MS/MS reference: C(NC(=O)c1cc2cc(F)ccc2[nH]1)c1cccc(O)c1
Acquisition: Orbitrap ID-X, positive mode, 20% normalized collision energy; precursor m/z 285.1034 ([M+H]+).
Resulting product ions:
strong (>30%): 107.0491 [C7H7O+]
medium (5-30%): 136.0558 [C8H7FN+] 148.0557 162.0350 [C9H5FNO+] 242.0976 285.1037 [C16H14FN2O2+]
